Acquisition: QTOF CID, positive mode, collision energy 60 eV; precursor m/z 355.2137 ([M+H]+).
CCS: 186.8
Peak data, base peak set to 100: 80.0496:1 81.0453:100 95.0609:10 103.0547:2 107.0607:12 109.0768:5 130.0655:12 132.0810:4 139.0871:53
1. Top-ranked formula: C20H26N4O2
2. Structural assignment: COCCn1cc(CN2Cc3ccccc3CC2C(=O)NC2CC2)cn1
